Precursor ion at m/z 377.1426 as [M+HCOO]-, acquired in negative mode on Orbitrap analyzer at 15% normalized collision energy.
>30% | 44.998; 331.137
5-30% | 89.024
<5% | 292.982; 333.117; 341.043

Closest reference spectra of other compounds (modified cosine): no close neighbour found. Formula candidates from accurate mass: C17H18F2N4O (-1.4 ppm), C11H26ClFN4O2S (-1.5 ppm), C16H25FO4S (-4.1 ppm), C14H19F3N4O2 (-4.9 ppm); 26 CHNOPSFCl formulas within 5 ppm. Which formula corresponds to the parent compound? C17H18F2N4O. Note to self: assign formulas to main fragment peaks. 331.137 C17H17F2N4O-. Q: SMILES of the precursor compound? c12cn[nH]c1CNC2C(=O)N1CCC(c2cccc(F)c2F)CC1.
